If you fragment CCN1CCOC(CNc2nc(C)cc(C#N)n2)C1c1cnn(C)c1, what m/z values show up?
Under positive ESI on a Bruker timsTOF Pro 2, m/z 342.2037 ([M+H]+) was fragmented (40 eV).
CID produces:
Mass;RA
70.066;8
72.081;61
95.061;60
109.077;90
121.077;14
123.092;12
125.071;100
126.091;9
136.087;10
137.071;10
137.108;9
147.067;71
148.088;11
150.103;7
151.111;12
161.083;21
165.126;10
167.105;11
196.145;38
208.145;13
CCS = 183.4
